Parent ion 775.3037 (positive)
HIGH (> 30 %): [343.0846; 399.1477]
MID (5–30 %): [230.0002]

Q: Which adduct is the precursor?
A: [2M+Na]+
Q: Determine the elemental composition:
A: C18H24N4O3S
Q: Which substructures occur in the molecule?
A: ester, amide, thiazole, pyrimidine
Q: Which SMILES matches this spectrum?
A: CCC(C)C(NC(=O)c1csc(-c2ncccn2)n1)C(=O)OC(C)(C)C
Q: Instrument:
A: Bruker timsTOF Pro 2
Q: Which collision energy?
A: 40 eV
Q: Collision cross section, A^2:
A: 264.5
